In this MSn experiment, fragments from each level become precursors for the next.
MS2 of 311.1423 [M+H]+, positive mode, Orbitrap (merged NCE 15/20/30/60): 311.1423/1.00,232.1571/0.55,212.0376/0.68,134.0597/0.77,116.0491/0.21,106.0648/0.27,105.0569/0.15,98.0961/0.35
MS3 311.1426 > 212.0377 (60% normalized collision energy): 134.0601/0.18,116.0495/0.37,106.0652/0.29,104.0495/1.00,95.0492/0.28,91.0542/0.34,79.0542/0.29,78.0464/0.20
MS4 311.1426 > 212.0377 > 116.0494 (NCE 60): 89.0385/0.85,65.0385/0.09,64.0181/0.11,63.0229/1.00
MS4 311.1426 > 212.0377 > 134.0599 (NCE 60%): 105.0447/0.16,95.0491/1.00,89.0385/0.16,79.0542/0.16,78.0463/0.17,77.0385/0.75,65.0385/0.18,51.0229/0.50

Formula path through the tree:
C15H23N2O3S+ -(C6H13N)-> C9H10NO3S+ -(CH4O3S)-> C8H6N+
C15H23N2O3S+ -(C6H13N)-> C9H10NO3S+ -(CH2O2S)-> C8H8NO+
{"formula": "C15H22N2O3S", "smiles": "CC1CCN(C(=O)c2ccccc2N(C)S(C)(=O)=O)CC1"}
